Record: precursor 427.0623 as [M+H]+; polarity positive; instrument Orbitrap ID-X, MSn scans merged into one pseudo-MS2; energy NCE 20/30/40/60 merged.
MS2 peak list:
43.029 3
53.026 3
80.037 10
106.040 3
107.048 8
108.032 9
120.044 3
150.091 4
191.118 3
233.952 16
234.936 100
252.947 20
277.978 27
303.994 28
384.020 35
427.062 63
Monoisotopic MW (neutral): 426.0553
Elemental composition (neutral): C16H19IN4O2
Can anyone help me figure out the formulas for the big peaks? 384.020 C14H15IN3O2+; 303.994 C9H11IN3O+; 277.978 C7H9IN3O+; 234.936 C5H4IN2O+; 233.952 C5H5IN3+; 108.032 C5H4N2O+; 107.048 C5H5N3+; 80.037 C4H4N2+
Neutral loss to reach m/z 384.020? C2H5N
Which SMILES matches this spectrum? COc1ccccc1N1CCN(C(=O)c2c(I)cnn2C)CC1
